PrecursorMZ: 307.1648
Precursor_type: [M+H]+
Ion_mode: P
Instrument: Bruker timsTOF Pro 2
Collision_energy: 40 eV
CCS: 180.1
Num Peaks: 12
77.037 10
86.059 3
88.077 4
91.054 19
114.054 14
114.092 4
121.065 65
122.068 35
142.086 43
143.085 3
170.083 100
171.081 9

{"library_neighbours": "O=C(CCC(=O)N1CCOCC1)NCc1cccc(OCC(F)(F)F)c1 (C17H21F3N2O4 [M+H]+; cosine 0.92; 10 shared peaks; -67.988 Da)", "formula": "C16H22N2O4", "diagnostic_ions": "91.054 = benzyl/tropylium, 77.037 = phenyl", "smiles": "c1ccc(OC)cc1CNC(=O)CCC(=O)N1CCOCC1"}
